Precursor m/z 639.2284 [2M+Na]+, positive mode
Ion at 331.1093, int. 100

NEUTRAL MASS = 308.1195
FORMULA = C15H20N2O3S
INSTRUMENT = Bruker timsTOF Pro 2
COLLISION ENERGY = 20 eV
CCS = 243.9
